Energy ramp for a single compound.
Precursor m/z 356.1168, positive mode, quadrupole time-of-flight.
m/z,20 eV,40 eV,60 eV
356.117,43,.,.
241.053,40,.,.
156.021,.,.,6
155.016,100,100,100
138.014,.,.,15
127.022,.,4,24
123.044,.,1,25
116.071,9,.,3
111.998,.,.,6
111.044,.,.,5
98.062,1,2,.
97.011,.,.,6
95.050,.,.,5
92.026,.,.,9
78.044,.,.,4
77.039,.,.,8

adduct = [M+H]+
formula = C16H21NO6S
smiles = COc1ccc(S(=O)(=O)CC(C)C(=O)N2CCC(C(=O)O)C2)cc1
